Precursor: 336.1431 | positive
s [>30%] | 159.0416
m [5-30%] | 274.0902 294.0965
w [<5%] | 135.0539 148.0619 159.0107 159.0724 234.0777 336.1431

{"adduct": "[M+H]+", "candidate_formulas": "C16H16F3N5 (+0.1 ppm), C15H23F2NO3S (-2.5 ppm), C8H23F2N7OS2 (-4.6 ppm), C13H18ClN9 (-4.6 ppm); 23 CHNOPSFCl formulas within 5 ppm", "formula": "C16H16F3N5", "fragments": "294.0965 C13H11F3N5+, 274.0902 C13H10F2N5+, 159.0416 C8H6F3+", "rdbe": "10", "class": "Purines and purine derivatives", "smiles": "CC(C)n1cnc2c(NCc3cccc(C(F)(F)F)c3)ncnc21", "name": "Longdaysin", "instrument": "Orbitrap ID-X", "collision_energy": "NCE 45"}
